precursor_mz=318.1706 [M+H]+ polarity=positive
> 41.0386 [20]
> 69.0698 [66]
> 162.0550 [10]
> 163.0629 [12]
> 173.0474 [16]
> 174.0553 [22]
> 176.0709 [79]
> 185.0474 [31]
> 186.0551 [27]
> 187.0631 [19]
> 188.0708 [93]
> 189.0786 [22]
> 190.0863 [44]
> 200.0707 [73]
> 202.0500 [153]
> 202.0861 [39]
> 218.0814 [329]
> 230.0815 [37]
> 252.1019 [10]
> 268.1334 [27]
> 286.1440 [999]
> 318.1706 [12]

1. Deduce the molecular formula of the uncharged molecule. C18H23NO4
2. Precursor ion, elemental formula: C18H24NO4+
3. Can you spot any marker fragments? 69.0698 = prenyl cation
4. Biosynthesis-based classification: Alkaloids > Anthranilic acid alkaloids
5. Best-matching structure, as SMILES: COc1c2c(nc3occc13)C(CC=C(C)C)(OC)C(O)CC2
6. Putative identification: Haplophyllidine
7. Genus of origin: Haplophyllum
8. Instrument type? Orbitrap ID-X
9. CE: stepped or merged NCE 15/20/60
